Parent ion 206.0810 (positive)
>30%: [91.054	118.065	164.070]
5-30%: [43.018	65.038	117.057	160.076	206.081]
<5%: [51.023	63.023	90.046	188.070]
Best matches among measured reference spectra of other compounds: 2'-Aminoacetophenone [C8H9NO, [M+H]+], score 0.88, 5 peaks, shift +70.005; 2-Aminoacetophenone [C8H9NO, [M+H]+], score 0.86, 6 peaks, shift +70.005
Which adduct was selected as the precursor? [M+H]+
Deduce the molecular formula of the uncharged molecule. C11H11NO3
Which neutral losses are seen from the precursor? C2H2O (ketene) to 164.070; CH2O2 (formic acid (or H2O + CO)) to 160.076
Elucidated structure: c1ccc2c(c1)CC(C(=O)O)N2C(C)=O
Instrument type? Orbitrap ID-X, MSn scans merged into one pseudo-MS2
Collision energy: stepped or merged NCE 15/20/40/60
